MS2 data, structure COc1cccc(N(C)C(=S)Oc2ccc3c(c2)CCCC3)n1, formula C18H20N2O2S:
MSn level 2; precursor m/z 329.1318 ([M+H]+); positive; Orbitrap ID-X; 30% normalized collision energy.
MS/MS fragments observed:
- strong [>30%]: 126.0546, 149.0959, 159.0914, 160.1119, 165.0657, 181.0428, 188.1068
- weak [<5%]: 91.0539, 131.0854, 197.0378
